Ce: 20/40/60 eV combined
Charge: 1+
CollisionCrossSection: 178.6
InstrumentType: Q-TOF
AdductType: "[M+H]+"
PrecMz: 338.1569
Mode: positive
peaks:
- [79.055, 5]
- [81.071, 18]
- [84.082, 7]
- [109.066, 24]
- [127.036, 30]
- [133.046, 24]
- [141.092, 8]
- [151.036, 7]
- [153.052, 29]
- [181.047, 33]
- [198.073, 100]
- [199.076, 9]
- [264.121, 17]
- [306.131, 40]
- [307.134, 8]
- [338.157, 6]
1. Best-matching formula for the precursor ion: C18H22F2NO3+
2. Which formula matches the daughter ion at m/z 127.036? C7H5F2+
3. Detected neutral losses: CH4O (methanol) to 306.131
4. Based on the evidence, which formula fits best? C18H21F2NO3
5. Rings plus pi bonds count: 8
6. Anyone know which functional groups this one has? ester; amide; methoxy; benzene ring; aryl fluoride
7. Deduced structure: COC(=O)CC1(NC(=O)C2CC2c2cc(F)ccc2F)CCCC1
